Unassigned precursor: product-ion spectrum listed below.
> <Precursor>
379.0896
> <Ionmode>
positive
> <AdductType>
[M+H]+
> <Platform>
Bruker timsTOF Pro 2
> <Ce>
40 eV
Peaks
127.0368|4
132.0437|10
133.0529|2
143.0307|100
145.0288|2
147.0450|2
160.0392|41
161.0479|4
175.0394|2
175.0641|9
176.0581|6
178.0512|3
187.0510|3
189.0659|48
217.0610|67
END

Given [M+H]+, one obtains M = 379.0896 - 1.0073 = 378.0823 Da.
167 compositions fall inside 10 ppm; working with C18H13F3N2O4 (-1.1 ppm; RDBE 12).
Fragment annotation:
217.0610 C11H9N2O3+, loss of C7H5F3O
189.0659 C10H9N2O2+, loss of C8H5F3O2
160.0392 C9H6NO2+, loss of C9H8F3NO2
143.0307 C7H5F2O+, loss of C11H9FN2O3
132.0437 C8H6NO+, loss of C10H8F3NO3
Which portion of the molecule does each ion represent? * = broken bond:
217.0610 *CC(=O)Nc1ccc2c(c1)C(=O)N(C)C2=O
160.0392 *c1ccc2c(c1)C(=O)N(C)C2=O
So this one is N-(2-methyl-1,3-dioxo-2,3-dihydro-1H-isoindol-5-yl)-2-[4-(trifluoromethyl)phenoxy]acetamide, C18H13F3N2O4, with SMILES CN1C(=O)c2ccc(NC(=O)COc3ccc(C(F)(F)F)cc3)cc2C1=O.
